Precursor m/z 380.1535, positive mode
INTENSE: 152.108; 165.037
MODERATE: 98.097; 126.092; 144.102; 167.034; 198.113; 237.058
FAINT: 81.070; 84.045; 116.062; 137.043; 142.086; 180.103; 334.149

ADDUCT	[M+H]+
NEUTRAL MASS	379.1453
FORMULA	C19H25NO5S
SMILES	CC1(C(=O)O)CCN(C(=O)CCS(=O)(=O)c2ccc3c(c2)CCC3)CC1
INSTRUMENT	Bruker timsTOF Pro 2
COLLISION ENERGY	40 eV
CCS	195.4
